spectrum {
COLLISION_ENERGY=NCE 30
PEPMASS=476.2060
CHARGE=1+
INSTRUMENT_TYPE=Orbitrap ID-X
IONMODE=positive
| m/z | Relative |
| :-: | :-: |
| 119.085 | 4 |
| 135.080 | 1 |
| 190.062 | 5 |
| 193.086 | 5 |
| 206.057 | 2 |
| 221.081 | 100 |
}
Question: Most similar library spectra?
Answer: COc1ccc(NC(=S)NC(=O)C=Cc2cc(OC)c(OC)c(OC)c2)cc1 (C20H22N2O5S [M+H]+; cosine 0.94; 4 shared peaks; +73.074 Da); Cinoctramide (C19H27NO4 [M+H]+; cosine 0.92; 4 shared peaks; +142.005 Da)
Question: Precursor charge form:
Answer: [M+H]+
Question: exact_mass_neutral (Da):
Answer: 475.1995
Question: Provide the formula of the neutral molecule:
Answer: C28H29NO6
Question: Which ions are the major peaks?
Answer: 221.081 C12H13O4+; 193.086 C11H13O3+; 190.062 C11H10O3+
Question: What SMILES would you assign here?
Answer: C(=Cc1cc(OC)cc(OC)c1)c1ccc(NC(=O)C=Cc2cc(OC)c(OC)c(OC)c2)cc1
Question: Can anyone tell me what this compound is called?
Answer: STAT3-IN-1
